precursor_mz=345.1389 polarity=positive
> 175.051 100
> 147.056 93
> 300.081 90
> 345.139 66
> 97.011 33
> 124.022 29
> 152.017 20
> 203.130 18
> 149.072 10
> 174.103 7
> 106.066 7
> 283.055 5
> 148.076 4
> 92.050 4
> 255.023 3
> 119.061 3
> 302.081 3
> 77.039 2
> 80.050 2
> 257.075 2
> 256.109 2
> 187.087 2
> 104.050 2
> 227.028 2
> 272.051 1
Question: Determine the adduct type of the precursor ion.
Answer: [M+H]+
Question: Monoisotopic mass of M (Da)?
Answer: 344.1307
Question: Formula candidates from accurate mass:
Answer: C17H20N4O2S (+2.7 ppm), C14H18F2N4O4 (+5.8 ppm), C21H22ClFO (-7.8 ppm); 73 CHNOPSFCl formulas within 10 ppm
Question: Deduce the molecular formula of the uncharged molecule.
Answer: C17H20N4O2S
Question: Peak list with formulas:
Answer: 300.081 C15H14N3O2S+; 175.051 C9H7N2O2+; 152.017 C7H6NOS+; 147.056 C8H7N2O+; 124.022 C6H6NS+
Question: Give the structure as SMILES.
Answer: CN(C)Cc1ccc(C(N)=O)cc1NC(=O)c1scnc1C1CC1
Question: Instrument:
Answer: Bruker timsTOF Pro 2
Question: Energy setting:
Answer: 20/40/60 eV combined
Question: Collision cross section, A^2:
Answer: 185.7
